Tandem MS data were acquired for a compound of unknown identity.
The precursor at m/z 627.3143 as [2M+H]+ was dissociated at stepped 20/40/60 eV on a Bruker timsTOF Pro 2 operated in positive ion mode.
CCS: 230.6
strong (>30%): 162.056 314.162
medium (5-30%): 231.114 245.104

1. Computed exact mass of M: 313.1539
2. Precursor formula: C32H39N10O4+
3. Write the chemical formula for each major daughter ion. 314.162 C16H20N5O2+; 231.114 C13H15N2O2+; 162.056 C9H8NO2+
4. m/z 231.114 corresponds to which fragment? C13H15N2O2+
5. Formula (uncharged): C16H19N5O2
6. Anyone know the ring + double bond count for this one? 10
7. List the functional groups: amide; benzene ring; pyrrolidine
8. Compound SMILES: n1cn(C)c(C2CCCN2C(=O)c2cccc(C(=O)NC)c2)n1
9. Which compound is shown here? N-methyl-3-[2-(4-methyl-4H-1,2,4-triazol-3-yl)pyrrolidine-1-carbonyl]benzamide
